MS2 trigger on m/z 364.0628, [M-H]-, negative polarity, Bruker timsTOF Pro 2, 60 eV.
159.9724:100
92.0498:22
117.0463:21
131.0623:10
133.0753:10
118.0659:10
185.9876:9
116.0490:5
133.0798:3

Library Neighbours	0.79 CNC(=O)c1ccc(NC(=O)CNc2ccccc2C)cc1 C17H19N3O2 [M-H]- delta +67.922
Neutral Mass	365.0698
Candidate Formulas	C9H16F4N5O2PS (+0.6 ppm), C17H17Cl2N3O2 (+0.8 ppm), C10H17Cl2N9S (-1.1 ppm), C13H15ClF3N5S (+3.3 ppm), C8H18ClF2N7OS2 (+8.2 ppm); 130 CHNOPSFCl formulas within 10 ppm
Formula	C17H17Cl2N3O2
Precursor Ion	C17H16Cl2N3O2-
Smiles	O=C(O)c1cccnc1CN1CCN(c2ccc(Cl)c(Cl)c2)CC1
